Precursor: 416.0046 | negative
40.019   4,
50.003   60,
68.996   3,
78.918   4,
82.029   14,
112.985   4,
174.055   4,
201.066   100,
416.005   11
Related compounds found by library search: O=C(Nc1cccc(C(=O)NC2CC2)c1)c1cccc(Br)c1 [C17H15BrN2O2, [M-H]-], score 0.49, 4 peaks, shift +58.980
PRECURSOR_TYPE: [M-H]-
Formula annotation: C18H13BrFN3O3
Main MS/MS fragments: 201.066 C11H9N2O2-, 78.918 Br-
Which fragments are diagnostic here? 78.918 = bromide
Canonical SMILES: COc1cc(=O)n(-c2ccccc2)nc1C(=O)Nc1ccc(Br)cc1F
What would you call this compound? N-(4-bromo-2-fluorophenyl)-4-methoxy-6-oxo-1-phenyl-1,6-dihydropyridazine-3-carboxamide
MS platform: Orbitrap ID-X
Energy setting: stepped or merged NCE 20/30/60
